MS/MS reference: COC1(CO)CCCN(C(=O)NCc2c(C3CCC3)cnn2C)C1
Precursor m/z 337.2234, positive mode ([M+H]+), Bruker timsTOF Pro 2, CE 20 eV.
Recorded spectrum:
1) 114.092 <119>
2) 121.076 <27>
3) 137.108 <999>
4) 140.071 <90>
5) 142.087 <35>
6) 146.118 <111>
7) 149.108 <289>
8) 172.097 <121>
9) 192.113 <31>
10) 201.124 <78>
11) 305.197 <44>
12) 337.224 <436>
Ion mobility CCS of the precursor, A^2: 183.0
